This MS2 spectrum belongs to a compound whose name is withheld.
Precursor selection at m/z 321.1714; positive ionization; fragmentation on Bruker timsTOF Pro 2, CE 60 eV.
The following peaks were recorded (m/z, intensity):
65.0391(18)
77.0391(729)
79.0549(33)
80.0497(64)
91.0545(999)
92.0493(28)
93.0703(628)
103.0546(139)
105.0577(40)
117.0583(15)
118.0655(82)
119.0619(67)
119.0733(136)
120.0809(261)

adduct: [M+H]+
formula: C19H20N4O
groups: urea; benzene ring; imidazole
smiles: C=CCNC(=O)NCc1ccc(Cn2cnc3ccccc32)cc1
